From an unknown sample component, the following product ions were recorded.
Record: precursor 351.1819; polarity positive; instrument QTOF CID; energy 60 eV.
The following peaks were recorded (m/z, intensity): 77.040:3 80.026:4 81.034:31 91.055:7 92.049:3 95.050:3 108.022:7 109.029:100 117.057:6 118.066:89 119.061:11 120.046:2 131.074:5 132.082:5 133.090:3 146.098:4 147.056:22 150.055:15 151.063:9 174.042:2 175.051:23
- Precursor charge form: [M+H]+
- Formula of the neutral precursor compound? C20H22N4O2
- Structure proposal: CC1Cc2ccccc2N1Cc1occc1C(=O)NCCn1ccnc1
